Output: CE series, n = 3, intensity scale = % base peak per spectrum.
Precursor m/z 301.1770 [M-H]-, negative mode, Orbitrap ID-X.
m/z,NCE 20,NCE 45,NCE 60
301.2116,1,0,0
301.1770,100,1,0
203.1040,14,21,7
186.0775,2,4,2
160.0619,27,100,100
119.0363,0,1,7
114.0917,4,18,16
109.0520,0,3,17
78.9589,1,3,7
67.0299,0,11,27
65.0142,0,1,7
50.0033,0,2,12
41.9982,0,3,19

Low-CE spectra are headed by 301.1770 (C15H21N6O-); high-CE spectra are headed by 160.0619 (C7H6N5-).
FRAGMENTS	203.1040 C9H11N6-; 160.0619 C7H6N5-; 114.0917 C6H12NO-; 67.0299 C3H3N2-; 50.0033 C3N-; 41.9982 CNO-
FORMULA	C15H22N6O
SMILES	CCC(CC)C(=O)NCCNc1ccc(-n2cccn2)nn1
